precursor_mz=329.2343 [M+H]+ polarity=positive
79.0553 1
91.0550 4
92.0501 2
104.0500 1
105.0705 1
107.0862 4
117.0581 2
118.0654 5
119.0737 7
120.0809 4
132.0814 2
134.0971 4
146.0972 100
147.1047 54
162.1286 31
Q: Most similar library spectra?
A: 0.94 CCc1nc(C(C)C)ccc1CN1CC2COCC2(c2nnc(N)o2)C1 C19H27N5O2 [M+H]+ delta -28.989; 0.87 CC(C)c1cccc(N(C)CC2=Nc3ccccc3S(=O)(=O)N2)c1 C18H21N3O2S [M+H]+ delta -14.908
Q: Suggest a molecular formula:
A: C19H28N4O
Q: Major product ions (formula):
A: 162.1286 C11H16N+; 147.1047 C10H13N+; 146.0972 C10H12N+; 134.0971 C9H12N+; 120.0809 C8H10N+; 119.0737 C8H9N+; 118.0654 C8H8N+; 91.0550 C7H7+
Q: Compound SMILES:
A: CCc1nc(C(C)C)ccc1CN1CC(OC)CC1c1ncc[nH]1
Q: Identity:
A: 2-ethyl-3-{[(4R)-2-(1H-imidazol-2-yl)-4-methoxypyrrolidin-1-yl]methyl}-6-(propan-2-yl)pyridine
Q: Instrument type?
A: Bruker timsTOF Pro 2
Q: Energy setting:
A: 60 eV
Q: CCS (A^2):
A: 177.9
